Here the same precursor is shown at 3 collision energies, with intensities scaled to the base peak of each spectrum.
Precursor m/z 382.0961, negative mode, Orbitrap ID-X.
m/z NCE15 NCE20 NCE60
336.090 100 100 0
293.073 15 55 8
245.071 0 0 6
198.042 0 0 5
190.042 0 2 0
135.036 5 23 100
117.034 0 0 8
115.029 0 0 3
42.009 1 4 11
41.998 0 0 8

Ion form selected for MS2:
[M+HCOO]-
Empirical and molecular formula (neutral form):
C17H12FN5O2
Report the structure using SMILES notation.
O=C(NCc1nnnn1-c1ccc(F)cc1)c1cc2ccccc2o1
